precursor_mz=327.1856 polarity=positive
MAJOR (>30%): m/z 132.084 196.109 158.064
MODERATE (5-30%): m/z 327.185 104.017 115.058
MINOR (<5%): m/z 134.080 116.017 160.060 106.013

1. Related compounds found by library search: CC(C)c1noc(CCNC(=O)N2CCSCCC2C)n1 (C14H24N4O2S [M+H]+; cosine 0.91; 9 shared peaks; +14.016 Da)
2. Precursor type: [M+H]+
3. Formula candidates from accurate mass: C23H22N2 (+0.1 ppm), C15H26N4O2S (+2.1 ppm), C16H27N2O3P (+7.3 ppm), C13H25F3N4S (+9.6 ppm); 30 CHNOPSFCl formulas within 10 ppm
4. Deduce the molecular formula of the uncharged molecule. C15H26N4O2S
5. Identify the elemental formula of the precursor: C15H27N4O2S+
6. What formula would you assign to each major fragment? 196.109 C9H14N3O2+; 158.064 C7H12NOS+; 132.084 C6H14NS+
7. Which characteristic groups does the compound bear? urea; thioether
8. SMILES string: CC(C)c1noc(CCCNC(=O)N2CCSCCC2C)n1
9. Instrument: Bruker timsTOF Pro 2
10. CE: 20 eV
11. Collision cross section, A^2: 177.7
